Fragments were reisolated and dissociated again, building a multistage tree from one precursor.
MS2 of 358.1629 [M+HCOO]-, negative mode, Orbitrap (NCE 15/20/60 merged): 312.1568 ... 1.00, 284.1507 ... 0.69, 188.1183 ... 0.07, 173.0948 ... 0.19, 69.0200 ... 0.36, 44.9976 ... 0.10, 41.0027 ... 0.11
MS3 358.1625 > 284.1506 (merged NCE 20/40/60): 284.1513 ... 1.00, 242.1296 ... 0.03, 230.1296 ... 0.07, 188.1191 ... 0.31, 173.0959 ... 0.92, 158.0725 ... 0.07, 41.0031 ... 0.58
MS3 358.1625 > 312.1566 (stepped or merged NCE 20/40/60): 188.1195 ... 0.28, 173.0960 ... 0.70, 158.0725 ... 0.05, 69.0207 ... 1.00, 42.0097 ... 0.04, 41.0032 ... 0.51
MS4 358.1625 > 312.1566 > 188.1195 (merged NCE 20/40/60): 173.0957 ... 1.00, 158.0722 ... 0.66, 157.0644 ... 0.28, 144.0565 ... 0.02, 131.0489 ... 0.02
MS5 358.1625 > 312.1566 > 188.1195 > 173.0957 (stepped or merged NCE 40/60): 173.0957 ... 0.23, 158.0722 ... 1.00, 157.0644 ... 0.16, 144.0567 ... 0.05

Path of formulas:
C16H20N7O3- -(CH2O2)-> C15H18N7O- -(C4H4N4O)-> C11H14N3- -(CH3)-> C10H11N3-
Q: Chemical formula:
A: C15H19N7O
Q: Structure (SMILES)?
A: CC(C)c1nc2cc(NC(=O)CCn3cnnn3)ccc2n1C
